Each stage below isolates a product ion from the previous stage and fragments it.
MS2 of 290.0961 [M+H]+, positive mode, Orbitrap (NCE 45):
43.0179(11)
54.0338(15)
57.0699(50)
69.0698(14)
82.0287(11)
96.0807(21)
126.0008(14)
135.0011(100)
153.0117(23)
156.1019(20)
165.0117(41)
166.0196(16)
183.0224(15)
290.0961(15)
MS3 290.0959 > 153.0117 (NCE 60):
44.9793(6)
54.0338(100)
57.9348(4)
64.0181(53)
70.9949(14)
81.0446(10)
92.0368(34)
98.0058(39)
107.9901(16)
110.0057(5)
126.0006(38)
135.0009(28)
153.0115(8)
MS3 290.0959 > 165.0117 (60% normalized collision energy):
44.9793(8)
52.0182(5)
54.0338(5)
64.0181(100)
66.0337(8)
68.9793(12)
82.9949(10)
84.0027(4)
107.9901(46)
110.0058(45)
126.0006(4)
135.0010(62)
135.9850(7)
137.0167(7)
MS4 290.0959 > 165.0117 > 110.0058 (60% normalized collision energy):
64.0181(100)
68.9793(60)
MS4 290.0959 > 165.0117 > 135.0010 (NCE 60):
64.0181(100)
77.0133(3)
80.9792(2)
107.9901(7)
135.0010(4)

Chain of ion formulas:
C14H16N3O2S+ -(C8H11NO)-> C6H5N2OS+
C14H16N3O2S+ -(C7H11NO)-> C7H5N2OS+ -(C2HNO)-> C5H4NS+
C14H16N3O2S+ -(C7H11NO)-> C7H5N2OS+ -(CH2O)-> C6H3N2S+
Elemental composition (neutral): C14H15N3O2S. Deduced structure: CC(C)(C)c1cc(Cn2cnc3sccc3c2=O)no1.
